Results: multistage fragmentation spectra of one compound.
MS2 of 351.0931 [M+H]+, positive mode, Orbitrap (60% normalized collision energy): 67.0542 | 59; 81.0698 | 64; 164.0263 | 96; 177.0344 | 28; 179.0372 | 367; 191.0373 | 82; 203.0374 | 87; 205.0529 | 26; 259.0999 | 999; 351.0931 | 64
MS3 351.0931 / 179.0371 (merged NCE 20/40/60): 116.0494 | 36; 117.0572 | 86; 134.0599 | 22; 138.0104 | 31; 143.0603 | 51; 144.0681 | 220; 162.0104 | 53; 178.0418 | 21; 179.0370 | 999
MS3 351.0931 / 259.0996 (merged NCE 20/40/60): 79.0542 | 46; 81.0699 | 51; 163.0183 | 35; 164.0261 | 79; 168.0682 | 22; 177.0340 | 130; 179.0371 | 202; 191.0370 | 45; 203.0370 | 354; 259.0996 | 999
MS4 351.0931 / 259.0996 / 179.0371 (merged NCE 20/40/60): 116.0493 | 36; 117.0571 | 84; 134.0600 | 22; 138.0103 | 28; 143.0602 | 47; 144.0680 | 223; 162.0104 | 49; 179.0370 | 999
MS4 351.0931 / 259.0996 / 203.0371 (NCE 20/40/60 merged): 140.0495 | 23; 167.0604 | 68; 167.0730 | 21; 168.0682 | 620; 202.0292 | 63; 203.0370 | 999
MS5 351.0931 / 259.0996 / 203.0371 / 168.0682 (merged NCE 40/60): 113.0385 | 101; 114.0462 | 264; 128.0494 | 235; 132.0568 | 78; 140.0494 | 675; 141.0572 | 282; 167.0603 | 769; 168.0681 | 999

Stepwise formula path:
C17H20ClN2O2S+, minus C8H12O2S gives C9H8ClN2+
C17H20ClN2O2S+, minus C2H4O2S gives C15H16ClN2+, minus C6H8 gives C9H8ClN2+
C17H20ClN2O2S+, minus C2H4O2S gives C15H16ClN2+, minus C4H8 gives C11H8ClN2+, minus Cl gives C11H8N2+
{"formula": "C17H19ClN2O2S", "smiles": "O=S1(=O)CCC2(CCCN(c3ccnc4cc(Cl)ccc34)C2)C1", "name": "7-(7-chloroquinolin-4-yl)-2lambda6-thia-7-azaspiro[4.5]decane-2,2-dione"}
